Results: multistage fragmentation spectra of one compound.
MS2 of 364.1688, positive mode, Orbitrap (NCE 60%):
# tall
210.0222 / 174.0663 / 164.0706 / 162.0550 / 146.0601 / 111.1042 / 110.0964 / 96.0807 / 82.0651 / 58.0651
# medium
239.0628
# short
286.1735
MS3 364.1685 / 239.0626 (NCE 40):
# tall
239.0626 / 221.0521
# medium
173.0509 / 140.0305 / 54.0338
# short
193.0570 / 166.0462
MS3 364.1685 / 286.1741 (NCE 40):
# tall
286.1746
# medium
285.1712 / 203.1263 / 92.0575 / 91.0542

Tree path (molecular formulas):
C18H26N3O3S+, minus C4H15NO3 gives C14H11N2S+
adduct	[M+H]+
formula	C18H25N3O3S
smiles	C1CN(C)CC2(C1)CCN(S(=O)(=O)c1ccc3c(c1)CCC(=O)N3)C2
